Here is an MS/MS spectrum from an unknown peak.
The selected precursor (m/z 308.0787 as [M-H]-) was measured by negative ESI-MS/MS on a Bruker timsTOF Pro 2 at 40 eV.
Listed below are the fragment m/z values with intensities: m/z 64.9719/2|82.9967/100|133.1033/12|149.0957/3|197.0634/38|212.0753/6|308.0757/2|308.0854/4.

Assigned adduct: [M-H]-. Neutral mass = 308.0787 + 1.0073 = 309.0860 Da.
Elemental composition C15H19NO2S2 (+0.8 ppm, RDBE 7), picked from 48 formulas within 10 ppm.
How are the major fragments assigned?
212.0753 C10H14NO2S-, loss of C5H4S
197.0634 C10H13O2S-, loss of C5H5NS
133.1033 C10H13-, loss of C5H5NO2S2
82.9967 C4H3S-, loss of C11H15NO2S
Hence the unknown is c1ccsc1CNS(=O)(=O)c1ccc(C(C)(C)C)cc1, corresponding to C15H19NO2S2.
